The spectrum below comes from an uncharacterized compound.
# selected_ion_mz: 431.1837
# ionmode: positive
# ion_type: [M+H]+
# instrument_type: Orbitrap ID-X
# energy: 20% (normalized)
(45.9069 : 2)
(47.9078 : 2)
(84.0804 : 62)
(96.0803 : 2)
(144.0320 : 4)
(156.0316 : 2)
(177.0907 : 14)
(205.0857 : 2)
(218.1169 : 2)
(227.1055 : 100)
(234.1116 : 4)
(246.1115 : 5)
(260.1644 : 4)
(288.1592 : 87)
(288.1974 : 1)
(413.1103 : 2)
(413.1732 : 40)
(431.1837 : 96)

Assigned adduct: [M+H]+. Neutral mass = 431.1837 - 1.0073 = 430.1764 Da.
Accurate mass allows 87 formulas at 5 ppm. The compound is C22H27ClN4O3 (-1.7 ppm, 11 rings plus double bonds).
Sub-formulas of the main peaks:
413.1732 C22H26ClN4O2+, loss of water (H2O)
288.1592 C17H22NO3+, loss of C5H6ClN3
227.1055 C10H16ClN4+, loss of C12H12O3
177.0907 C11H13O2+, loss of C11H15ClN4O
84.0804 C5H10N+, loss of C17H18ClN3O3; tetrahydropyridinium (piperidine type)
Assign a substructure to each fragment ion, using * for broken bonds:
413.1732 *c1c(CC(*)(C)C)cccc1OCC(=O)N1CCC(N(C)c2ncc(Cl)cn2)CC1
288.1592 *C1CCN(C(=O)COc2cccc3c2OC(C)(C)C3)CC1
227.1055 *N1CCC(N(C)c2ncc(Cl)cn2)CC1
177.0907 *COc1cccc2c1OC(C)(C)C2
The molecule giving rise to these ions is CN(c1ncc(Cl)cn1)C1CCN(C(=O)COc2cccc3c2OC(C)(C)C3)CC1 (C22H27ClN4O3).
